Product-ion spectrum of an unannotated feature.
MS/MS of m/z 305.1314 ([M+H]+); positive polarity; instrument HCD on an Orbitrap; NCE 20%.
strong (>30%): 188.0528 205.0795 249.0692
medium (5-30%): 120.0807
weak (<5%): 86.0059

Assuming [M+H]+, subtracting the adduct gives 305.1314 - 1.0073 = 304.1241 Da for the neutral.
Candidates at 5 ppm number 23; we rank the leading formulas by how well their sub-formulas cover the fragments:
C16H20N2O2S -1.4 ppm, 100%
C7H22FN6O2PS -1.8 ppm, 100%
C10H19F3N2O5 -1.6 ppm, 97%
C9H17FN8OS +3.7 ppm, 84%
Result: C16H20N2O2S (-1.4 ppm, RDBE 8). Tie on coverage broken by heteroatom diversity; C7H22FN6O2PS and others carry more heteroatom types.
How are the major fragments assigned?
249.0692 C12H13N2O2S+, loss of butene (C4H8)
205.0795 C11H13N2S+, loss of C5H8O2 (Boc group as isobutene + CO2)
188.0528 C11H10NS+, loss of C5H11NO2
120.0807 C8H10N+, loss of C8H11NO2S
Observed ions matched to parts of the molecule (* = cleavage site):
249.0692 *OC(=O)NC(Cc1ccccc1)c1nccs1
205.0795 *NC(Cc1ccccc1)c1nccs1
188.0528 *C(Cc1ccccc1)c1nccs1
120.0807 *NC(*)Cc1ccccc1
On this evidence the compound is tert-Butyl (2-phenyl-1-(thiazol-2-yl)ethyl)carbamate (C16H20N2O2S), SMILES CC(C)(C)OC(=O)NC(Cc1ccccc1)c1nccs1.
